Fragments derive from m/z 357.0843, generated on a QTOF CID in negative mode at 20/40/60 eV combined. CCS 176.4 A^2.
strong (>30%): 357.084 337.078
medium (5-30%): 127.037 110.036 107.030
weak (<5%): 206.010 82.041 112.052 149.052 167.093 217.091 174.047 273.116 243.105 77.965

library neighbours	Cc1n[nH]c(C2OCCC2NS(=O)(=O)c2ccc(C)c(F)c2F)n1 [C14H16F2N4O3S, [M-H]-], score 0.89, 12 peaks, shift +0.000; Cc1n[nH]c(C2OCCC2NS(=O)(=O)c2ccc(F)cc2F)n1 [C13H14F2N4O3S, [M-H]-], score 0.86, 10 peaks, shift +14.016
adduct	[M-H]-
formula	C14H16F2N4O3S
neutral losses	FH (hydrogen fluoride) to 337.078
smiles	Cc1n[nH]c(C2OCCC2NS(=O)(=O)c2cc(F)c(C)cc2F)n1
